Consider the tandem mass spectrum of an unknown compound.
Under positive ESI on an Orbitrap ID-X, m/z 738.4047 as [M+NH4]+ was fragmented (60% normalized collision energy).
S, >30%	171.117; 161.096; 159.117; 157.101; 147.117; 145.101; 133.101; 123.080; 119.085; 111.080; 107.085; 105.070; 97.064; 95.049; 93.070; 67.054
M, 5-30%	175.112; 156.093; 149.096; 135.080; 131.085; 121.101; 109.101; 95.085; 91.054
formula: C38H56O13
smiles: CC(=O)OC(C)(C)C=CC(=O)C(C)(O)C1C(O)CC2(C)C3CC=C4C(CC(OC5OC(CO)C(O)C(O)C5O)C(=O)C4(C)C)C3(C)C(=O)CC12C
name: Arvenin I
